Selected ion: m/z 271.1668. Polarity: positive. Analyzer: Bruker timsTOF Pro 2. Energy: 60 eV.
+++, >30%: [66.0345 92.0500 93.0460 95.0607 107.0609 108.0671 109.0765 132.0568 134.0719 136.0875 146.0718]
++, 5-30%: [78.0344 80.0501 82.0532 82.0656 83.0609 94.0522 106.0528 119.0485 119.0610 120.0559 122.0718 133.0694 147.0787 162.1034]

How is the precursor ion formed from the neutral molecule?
[M+H]+
Identify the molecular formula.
C14H18N6
Inferred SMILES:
Cc1cc(N2CCN(c3nccnc3C)CC2)ncn1
